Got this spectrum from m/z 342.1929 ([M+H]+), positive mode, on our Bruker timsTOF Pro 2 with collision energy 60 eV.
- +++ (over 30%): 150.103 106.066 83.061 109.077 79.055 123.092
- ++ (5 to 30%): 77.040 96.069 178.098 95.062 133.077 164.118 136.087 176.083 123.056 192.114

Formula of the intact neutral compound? C18H23N5O2
Identify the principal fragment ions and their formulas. 150.103 C8H12N3+, 106.066 C7H8N+, 83.061 C4H7N2+
Functional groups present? amide; lactam; imidazole
SMILES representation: CN1C(=O)CCC(NC(=O)c2[nH]ccc2C2CC2)C1c1nccn1C
